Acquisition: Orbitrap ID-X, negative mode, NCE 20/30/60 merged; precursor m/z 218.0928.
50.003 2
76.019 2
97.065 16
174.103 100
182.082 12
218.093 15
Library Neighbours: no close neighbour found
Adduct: [M-H]-
Formula: C11H13N3O2
Fragments: 174.103 C10H12N3-
Neutral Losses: CO2 (carbon dioxide) to 174.103
Rdbe: 7
Groups: carboxylic acid; pyridine; pyrazole
Smiles: CCC(C)n1ncc2cc(C(=O)O)cnc21
Name: 1-(butan-2-yl)-1H-pyrazolo[3,4-b]pyridine-5-carboxylic acid
